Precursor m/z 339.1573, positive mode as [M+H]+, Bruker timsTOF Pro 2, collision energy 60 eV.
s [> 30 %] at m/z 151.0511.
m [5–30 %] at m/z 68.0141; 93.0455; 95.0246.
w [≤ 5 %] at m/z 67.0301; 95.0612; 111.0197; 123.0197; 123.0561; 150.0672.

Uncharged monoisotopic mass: 338.1491. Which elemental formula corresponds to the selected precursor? C17H19N6O2+. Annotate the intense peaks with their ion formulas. 151.0511 C7H7N2O2+, 123.0197 C5H3N2O2+, 95.0246 C4H3N2O+, 93.0455 C5H5N2+, 68.0141 C3H2NO+. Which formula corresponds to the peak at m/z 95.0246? C4H3N2O+. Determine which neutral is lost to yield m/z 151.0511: C10H12N4. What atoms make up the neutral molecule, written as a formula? C17H18N6O2. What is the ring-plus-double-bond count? 12. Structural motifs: amide, aniline nitrogen, nitrile, pyridine, piperazine, pyrazole. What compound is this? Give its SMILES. N#Cc1ccnc(N2CCN(C(=O)c3cc4n(n3)CCCO4)CC2)c1.
